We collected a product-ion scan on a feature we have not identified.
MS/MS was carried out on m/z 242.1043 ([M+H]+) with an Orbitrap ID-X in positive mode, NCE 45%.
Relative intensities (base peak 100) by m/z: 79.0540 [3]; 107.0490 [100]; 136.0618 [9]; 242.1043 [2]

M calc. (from [M+H]+): 242.1043 - 1.0073 = 241.0970 Da
Neutral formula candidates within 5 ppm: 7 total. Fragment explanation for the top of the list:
C9H12FN5O2 -2.0 ppm, 100%
C12H11N5O +2.8 ppm, 100%
C10H16N3O2P -4.1 ppm, 92%
Candidate C12H11N5O preferred (+2.8 ppm, RDBE 10); candidates such as C9H12FN5O2 achieve the same coverage only with more heteroatom kinds.
Top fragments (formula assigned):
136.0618 C5H6N5+, loss of C7H6O; protonated adenine
107.0490 C7H7O+, loss of C5H5N5
79.0540 C6H7+, loss of C6H5N5O
Annotation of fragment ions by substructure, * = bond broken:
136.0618 *Nc1ncnc2nc[nH]c12
107.0490 *Cc1cccc(O)c1
79.0540 *c1cccc(*)c1
So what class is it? Organoheterocyclic compounds > Imidazopyrimidines > Purines and purine derivatives
So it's Oc1cccc(CNc2ncnc3nc[nH]c23)c1, which fits C12H11N5O.
